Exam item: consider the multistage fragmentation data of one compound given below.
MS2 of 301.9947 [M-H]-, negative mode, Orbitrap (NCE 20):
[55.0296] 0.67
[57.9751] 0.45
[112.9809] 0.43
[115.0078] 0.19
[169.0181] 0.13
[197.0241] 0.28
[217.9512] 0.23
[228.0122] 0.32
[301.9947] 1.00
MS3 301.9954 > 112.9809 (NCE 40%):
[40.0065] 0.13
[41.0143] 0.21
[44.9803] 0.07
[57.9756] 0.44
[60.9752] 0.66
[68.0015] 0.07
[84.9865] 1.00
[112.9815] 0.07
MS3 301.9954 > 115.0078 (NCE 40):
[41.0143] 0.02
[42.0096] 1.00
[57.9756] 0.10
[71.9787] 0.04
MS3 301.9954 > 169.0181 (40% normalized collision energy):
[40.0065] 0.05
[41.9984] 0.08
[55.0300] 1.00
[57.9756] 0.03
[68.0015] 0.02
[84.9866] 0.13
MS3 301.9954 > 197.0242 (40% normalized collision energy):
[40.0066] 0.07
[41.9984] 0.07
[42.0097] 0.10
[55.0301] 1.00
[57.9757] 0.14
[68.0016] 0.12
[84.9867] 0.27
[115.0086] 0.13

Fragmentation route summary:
C7H8N7OS3- -(C4H7N5S2)-> C3HN2OS-
C7H8N7OS3- -(C5H5N3OS2)-> C2H3N4S-
Molecular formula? C7H9N7OS3. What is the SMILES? S(C)c1nnc(NC(=O)CSc2nnnn2C)s1.
